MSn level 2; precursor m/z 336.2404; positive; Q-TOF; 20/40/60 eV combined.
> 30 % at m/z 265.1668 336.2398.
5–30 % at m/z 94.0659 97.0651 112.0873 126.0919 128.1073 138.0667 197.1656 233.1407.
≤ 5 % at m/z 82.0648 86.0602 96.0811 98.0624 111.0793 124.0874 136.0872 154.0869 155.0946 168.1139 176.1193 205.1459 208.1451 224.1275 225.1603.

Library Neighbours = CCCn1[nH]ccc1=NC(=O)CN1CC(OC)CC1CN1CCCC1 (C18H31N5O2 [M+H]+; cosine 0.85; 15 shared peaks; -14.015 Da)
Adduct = [M+H]+
Formula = C17H29N5O2
Rdbe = 6
Groups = amide; methoxy; tertiary amine; pyrrolidine; pyrazole
Smiles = COC1CC(CN2CCCC2)N(CC(=O)Nc2cc(C)nn2C)C1
